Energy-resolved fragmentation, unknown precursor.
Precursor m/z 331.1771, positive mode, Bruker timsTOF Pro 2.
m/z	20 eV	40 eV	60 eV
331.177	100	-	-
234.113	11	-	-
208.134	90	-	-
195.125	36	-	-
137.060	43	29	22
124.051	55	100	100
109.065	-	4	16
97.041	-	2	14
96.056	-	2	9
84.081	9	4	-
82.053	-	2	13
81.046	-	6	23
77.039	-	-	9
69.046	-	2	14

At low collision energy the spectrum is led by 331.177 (C17H23N4O3+); at high energy, 124.051 (C5H6N3O+) takes over.
{"adduct": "[M+H]+", "fragments": "234.113 C13H16NO3+, 208.134 C12H18NO2+, 195.125 C9H15N4O+, 137.060 C8H9O2+, 124.051 C5H6N3O+, 109.065 C7H9O+, 82.053 C4H6N2+, 81.046 C4H5N2+", "formula": "C17H22N4O3", "smiles": "c12ccc(OC)cc1OC(C)(C)CN(C(=O)Nc1cnn(C)c1)C2"}
